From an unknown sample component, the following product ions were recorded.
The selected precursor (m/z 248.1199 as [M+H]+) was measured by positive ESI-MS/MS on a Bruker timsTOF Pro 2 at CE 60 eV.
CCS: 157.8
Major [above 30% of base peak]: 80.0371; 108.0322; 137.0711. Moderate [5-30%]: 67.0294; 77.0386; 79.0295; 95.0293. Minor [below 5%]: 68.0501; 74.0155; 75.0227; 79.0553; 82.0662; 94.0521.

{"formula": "C13H14FN3O", "smiles": "CCCc1cc(C(=O)Nc2ccc(F)cc2)[nH]n1"}
